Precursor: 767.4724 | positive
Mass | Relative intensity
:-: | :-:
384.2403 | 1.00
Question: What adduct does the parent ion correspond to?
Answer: [2M+H]+
Question: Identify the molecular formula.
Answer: C21H29N5O2
Question: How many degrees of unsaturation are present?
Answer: 10
Question: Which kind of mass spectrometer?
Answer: Bruker timsTOF Pro 2
Question: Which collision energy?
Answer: 20 eV
Question: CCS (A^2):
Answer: 282.7
